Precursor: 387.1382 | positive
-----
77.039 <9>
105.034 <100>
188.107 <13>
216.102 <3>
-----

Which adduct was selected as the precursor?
[M+H]+
Molecular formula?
C20H22N2O4S
Can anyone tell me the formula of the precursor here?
C20H23N2O4S+
Structure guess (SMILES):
c1(NC(=O)C2CCCN(C(=O)c3ccccc3)C2)ccccc1S(C)(=O)=O
Instrument:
Bruker timsTOF Pro 2
Which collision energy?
40 eV
CCS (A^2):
189.2
